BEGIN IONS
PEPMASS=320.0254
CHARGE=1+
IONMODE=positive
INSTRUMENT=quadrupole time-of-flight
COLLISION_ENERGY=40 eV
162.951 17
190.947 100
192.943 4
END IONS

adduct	[M+H]+
neutral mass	319.0178
formula	C13H12Cl2FNO3
smiles	CC1(C(=O)O)CCN(C(=O)c2cc(F)c(Cl)cc2Cl)C1
